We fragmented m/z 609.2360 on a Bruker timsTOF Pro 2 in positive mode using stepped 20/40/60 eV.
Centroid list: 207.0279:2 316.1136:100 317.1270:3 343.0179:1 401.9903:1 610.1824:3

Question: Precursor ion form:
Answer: [2M+Na]+
Question: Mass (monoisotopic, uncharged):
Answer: 293.1239
Question: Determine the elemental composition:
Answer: C13H18F3NO3
